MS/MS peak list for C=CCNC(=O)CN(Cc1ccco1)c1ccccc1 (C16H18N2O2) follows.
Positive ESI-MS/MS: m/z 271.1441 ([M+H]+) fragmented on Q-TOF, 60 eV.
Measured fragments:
```
m/z 77.0389 i 33 ion C6H5+
m/z 81.0340 i 11 ion C5H5O+
m/z 91.0543 i 14 ion C7H7+
m/z 103.0546 i 30 ion C8H7+
m/z 106.0652 i 17 ion C7H8N+
m/z 115.0546 i 31
m/z 117.0576 i 19 ion C8H7N+
m/z 117.0700 i 6
m/z 127.0544 i 8
m/z 130.0656 i 100 ion C9H8N+
m/z 142.0654 i 16 ion C10H8N+
m/z 143.0733 i 44 ion C10H9N+
m/z 144.0806 i 46 ion C10H10N+
m/z 154.0652 i 11 ion C11H8N+
m/z 156.0804 i 6 ion C11H10N+
m/z 157.0765 i 12 ion C10H9N2+
m/z 166.0650 i 6 ion C12H8N+
m/z 167.0735 i 38 ion C12H9N+
```
Collision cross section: 164.2
